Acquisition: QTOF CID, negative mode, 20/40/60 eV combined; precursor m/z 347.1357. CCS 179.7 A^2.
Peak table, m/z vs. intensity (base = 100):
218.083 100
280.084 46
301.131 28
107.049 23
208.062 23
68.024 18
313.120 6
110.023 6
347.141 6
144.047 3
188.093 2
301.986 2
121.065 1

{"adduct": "[M+HCOO]-", "precursor_ion": "C16H19N4O5-", "fragments": "301.131 C15H17N4O3-; 218.083 C12H12NO3-; 110.023 C5H4NO2-; 107.049 C7H7O-; 68.024 C2H2N3-", "formula": "C15H18N4O3", "name": "1-(2-cyclopropylfuran-3-carbonyl)-3-[(1H-1,2,3-triazol-1-yl)methyl]pyrrolidin-3-ol", "smiles": "O=C(c1ccoc1C1CC1)N1CCC(O)(Cn2ccnn2)C1"}
